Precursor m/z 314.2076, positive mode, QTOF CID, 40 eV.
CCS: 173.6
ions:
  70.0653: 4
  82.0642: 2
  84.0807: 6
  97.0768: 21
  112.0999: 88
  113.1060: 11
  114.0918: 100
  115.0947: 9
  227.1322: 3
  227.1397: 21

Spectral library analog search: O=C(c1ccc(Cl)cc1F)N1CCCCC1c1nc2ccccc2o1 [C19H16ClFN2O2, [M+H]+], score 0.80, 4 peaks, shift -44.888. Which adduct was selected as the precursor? [M+H]+. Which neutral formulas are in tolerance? C15H27N3O4 (+0.5 ppm), C9H28N7O3P (+3.8 ppm), C16H28FN3S (+4.9 ppm), C13H26F3N3O2 (+8.3 ppm), C11H23N9O2 (+9.1 ppm); 16 CHNOPSFCl formulas within 10 ppm. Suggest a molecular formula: C15H27N3O4. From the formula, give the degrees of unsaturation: 4. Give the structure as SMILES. O=C(O)C1(N2CCN(CCN3CCOCC3)CC2)CCOC1. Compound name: 3-{4-[2-(morpholin-4-yl)ethyl]piperazin-1-yl}oxolane-3-carboxylic acid.
